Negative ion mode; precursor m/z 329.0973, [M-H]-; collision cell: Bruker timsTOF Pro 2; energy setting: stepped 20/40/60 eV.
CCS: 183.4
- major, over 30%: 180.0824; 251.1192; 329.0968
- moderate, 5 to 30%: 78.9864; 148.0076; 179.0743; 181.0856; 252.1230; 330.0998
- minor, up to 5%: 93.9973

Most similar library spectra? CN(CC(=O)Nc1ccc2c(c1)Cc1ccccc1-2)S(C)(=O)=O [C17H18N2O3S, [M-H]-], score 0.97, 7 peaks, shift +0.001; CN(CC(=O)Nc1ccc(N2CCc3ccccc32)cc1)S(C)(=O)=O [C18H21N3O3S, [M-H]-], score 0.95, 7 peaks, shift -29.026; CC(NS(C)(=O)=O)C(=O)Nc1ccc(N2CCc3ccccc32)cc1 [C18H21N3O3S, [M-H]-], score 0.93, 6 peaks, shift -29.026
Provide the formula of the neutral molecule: C17H18N2O3S
Ion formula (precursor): C17H17N2O3S-
Canonical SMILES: c1ccc2c(c1)-c1ccc(NC(=O)C(C)NS(C)(=O)=O)cc1C2
